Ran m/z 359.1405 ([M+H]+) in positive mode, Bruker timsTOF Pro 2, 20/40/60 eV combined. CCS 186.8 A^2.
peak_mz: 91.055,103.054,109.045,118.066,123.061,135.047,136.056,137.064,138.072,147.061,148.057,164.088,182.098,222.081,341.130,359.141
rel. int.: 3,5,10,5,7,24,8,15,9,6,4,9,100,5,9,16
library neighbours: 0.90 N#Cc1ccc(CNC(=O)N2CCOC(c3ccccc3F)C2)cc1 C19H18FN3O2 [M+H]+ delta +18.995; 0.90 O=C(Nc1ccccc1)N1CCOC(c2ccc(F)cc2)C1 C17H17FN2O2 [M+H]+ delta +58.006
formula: C19H19FN2O4
diagnostic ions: 109.045 = fluorobenzyl
groups: carboxylic acid; urea; benzene ring; morpholine; aryl fluoride
smiles: C(=O)(O)c1cccc(CNC(=O)N2CCOC(c3ccc(F)cc3)C2)c1
